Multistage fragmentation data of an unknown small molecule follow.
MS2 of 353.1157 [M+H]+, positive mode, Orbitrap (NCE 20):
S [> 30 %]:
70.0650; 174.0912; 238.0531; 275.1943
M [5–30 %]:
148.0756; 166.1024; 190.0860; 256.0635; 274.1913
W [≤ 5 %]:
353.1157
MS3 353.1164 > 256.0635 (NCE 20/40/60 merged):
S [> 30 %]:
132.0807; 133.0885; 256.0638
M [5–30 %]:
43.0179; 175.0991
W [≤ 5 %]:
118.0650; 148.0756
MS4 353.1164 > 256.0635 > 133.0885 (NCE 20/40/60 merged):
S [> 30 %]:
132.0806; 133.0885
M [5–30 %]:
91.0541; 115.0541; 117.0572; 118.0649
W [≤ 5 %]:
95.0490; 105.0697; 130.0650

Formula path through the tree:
C16H21N2O5S+ -(C5H7NO)-> C11H14NO4S+ -(C2H3O4S)-> C9H11N+
FORMULA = C16H20N2O5S
SMILES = C=CCN(CC(=O)O)S(=O)(=O)c1ccc2c(c1)CCCN2C(C)=O
